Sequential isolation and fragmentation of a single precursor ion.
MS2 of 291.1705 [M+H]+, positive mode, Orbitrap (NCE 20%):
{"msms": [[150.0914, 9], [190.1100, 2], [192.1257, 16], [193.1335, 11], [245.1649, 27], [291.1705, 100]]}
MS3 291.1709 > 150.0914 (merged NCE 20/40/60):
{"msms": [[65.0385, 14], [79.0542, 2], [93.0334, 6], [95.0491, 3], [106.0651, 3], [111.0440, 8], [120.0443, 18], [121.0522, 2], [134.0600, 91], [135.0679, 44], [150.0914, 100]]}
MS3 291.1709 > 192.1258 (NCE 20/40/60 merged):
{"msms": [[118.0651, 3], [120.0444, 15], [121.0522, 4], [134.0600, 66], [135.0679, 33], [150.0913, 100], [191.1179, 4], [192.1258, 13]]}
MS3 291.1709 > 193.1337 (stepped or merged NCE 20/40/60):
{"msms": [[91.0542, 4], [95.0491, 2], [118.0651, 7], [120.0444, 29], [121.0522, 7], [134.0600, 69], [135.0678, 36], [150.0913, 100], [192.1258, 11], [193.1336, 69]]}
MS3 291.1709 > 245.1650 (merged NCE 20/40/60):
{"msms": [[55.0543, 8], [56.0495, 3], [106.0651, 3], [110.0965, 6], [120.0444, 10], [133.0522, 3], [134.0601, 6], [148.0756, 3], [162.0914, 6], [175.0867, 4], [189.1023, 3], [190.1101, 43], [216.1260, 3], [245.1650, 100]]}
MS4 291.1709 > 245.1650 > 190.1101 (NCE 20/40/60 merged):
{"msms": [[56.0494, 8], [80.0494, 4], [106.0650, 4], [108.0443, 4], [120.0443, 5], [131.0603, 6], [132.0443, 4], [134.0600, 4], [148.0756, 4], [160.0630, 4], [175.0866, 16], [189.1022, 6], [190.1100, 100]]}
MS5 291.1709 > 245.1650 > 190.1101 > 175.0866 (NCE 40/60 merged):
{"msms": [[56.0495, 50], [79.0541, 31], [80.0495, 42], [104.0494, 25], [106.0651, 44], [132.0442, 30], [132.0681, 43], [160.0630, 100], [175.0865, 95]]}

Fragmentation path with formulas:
C16H23N2O3+ -(C7H11NO2)-> C9H12NO+
C16H23N2O3+ -(C5H7O2)-> C11H16N2O+
C16H23N2O3+ -(C5H6O2)-> C11H17N2O+
C16H23N2O3+ -(CH2O2)-> C15H21N2O+ -(C4H7)-> C11H14N2O+ -(CH3)-> C10H11N2O+
Formula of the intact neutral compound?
C16H22N2O3
Propose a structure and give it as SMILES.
COc1ccccc1N1CCN(C(C(=O)O)C2CC2)CC1
